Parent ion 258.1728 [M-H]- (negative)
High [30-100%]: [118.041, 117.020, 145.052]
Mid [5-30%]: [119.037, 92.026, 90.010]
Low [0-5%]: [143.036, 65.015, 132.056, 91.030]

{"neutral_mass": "259.1797", "candidate_formulas": "C14H21N5 (+1.5 ppm), C11H22FN5O (-2.9 ppm), C13H26ClN3 (-5.6 ppm), C13H25NO4 (+6.6 ppm)", "formula": "C14H21N5", "smiles": "C1CC(Nc2cnc(C#N)cn2)CCN1CCCC", "name": "5-[(1-butylpiperidin-4-yl)amino]pyrazine-2-carbonitrile", "instrument": "Bruker timsTOF Pro 2", "collision_energy": "60 eV", "ccs": "169.9"}
